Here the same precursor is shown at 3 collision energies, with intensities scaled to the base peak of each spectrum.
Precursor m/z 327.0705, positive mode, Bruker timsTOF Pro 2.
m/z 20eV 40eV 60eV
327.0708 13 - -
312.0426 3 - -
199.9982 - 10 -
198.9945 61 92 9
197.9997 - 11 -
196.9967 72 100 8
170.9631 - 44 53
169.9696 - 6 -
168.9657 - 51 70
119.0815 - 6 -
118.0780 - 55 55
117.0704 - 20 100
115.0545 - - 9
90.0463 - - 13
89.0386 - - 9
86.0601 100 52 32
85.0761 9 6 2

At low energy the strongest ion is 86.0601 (C4H8NO+), but at high energy 117.0704 (C9H9+) outgrows it.
What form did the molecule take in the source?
[M+H]+
Product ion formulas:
196.9967 C9H10Br+; 118.0780 C9H10+; 117.0704 C9H9+; 86.0601 C4H8NO+
Determine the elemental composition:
C14H19BrN2O2
Output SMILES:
N(CCCC(N)=O)C(=O)C(C)(C)c1ccc(Br)cc1
